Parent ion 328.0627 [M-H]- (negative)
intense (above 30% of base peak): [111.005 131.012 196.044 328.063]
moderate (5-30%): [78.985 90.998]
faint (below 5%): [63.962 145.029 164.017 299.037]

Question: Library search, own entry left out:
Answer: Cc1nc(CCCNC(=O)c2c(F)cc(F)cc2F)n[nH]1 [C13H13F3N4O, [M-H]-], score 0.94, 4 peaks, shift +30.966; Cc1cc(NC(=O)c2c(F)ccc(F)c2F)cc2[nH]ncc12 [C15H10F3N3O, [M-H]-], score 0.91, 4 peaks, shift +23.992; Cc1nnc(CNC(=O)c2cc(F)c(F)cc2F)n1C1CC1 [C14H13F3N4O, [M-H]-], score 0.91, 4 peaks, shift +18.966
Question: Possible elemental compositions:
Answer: C9H13F6NO5 (+0.6 ppm), C15H14F3NO2S (+0.7 ppm), C20H12ClN3 (-6.1 ppm); 78 CHNOPSFCl formulas within 10 ppm
Question: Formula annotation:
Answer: C15H14F3NO2S
Question: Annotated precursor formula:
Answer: C15H13F3NO2S-
Question: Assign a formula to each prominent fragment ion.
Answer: 196.044 C9H10NO2S-, 131.012 C6H2F3-, 111.005 C6HF2-, 90.998 C6F-, 78.985 CH3O2S-
Question: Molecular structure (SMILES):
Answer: Cc1ccc(NCc2cc(F)c(F)c(F)c2)cc1S(C)(=O)=O
Question: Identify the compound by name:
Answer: 3-methanesulfonyl-4-methyl-N-[(3,4,5-trifluorophenyl)methyl]aniline
Question: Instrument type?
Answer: Bruker timsTOF Pro 2
Question: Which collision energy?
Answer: stepped 20/40/60 eV
Question: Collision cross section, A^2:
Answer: 172.2
